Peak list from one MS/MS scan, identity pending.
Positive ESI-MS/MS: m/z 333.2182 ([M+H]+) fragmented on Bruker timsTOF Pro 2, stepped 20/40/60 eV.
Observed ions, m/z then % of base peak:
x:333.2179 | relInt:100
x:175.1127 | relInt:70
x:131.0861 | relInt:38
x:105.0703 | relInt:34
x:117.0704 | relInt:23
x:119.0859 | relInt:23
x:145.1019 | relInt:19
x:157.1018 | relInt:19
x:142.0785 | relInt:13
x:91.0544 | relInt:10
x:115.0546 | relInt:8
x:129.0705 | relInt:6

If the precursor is [M+H]+, then M = 333.2182 - 1.0073 = 332.2109 Da.
Got 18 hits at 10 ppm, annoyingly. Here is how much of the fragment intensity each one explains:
C19H28N2O3 +2.8 ppm, 100%
C17H25FN6 -4.7 ppm, 73%
C13H29N6O2P +5.9 ppm, 30%
C12H25FN8O2 +7.4 ppm, 30%
C24H28O -9.3 ppm, 100%
In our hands C19H28N2O3 and C24H28O covered the product ions equally; we went with C19H28N2O3 (+2.8 ppm, RDBE 7).
Major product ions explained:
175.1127 C12H15O+, loss of C7H14N2O2
157.1018 C12H13+, loss of C7H16N2O3
145.1019 C11H13+, loss of C8H16N2O3
131.0861 C10H11+, loss of C9H18N2O3
119.0859 C9H11+, loss of C10H18N2O3
117.0704 C9H9+, loss of C10H20N2O3
105.0703 C8H9+, loss of C11H20N2O3
The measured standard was 2-{4-[4-(2-methylphenyl)oxane-4-carbonyl]piperazin-2-yl}ethan-1-ol (C19H28N2O3), SMILES Cc1ccccc1C1(C(=O)N2CCNC(CCO)C2)CCOCC1.
